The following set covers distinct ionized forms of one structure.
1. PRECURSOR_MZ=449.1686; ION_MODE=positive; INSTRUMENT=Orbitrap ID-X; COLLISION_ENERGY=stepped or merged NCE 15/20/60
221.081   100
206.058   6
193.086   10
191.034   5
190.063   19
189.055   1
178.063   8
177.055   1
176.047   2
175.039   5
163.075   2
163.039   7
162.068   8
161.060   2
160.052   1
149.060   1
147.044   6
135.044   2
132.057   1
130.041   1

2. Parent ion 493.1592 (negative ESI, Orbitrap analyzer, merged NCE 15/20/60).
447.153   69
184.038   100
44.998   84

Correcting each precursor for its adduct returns 448.1613 from 449.1686 as [M+H]+; 448.1610 from 493.1592 as [M+HCOO]-.
FORMULA: C23H23F3N2O4
FRAGMENTS: from the [M+H]+ precursor, 221.081 C12H13O4+; 193.086 C11H13O3+; 190.063 C11H10O3+; 178.063 C10H10O3+; 162.068 C10H10O2+
SMILES: COc1cc(C=CC(=O)NCCn2c(C(F)(F)F)cc3ccccc32)cc(OC)c1OC
NAME: TG6-10-1
